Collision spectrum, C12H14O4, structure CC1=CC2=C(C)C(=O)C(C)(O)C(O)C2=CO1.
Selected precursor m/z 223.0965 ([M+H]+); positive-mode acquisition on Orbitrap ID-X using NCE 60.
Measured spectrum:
43.018 = 0.723 "C2H3O+"; 79.054 = 0.278 "C6H7+"; 91.054 = 1.000 "C7H7+"; 105.070 = 0.503 "C8H9+"; 107.085 = 0.349 "C8H11+"; 115.054 = 0.507 "C9H7+"; 116.062 = 0.207 "C9H8+"; 117.070 = 0.351 "C9H9+"; 135.080 = 0.644 "C9H11O+"; 145.065 = 0.284 "C10H9O+"; 148.052 = 0.398 "C9H8O2+"; 149.096 = 0.198 "C10H13O+"; 161.060 = 0.825 "C10H9O2+"; 162.068 = 0.458 "C10H10O2+"; 163.076 = 0.453 "C10H11O2+"; 175.076 = 0.123 "C11H11O2+"
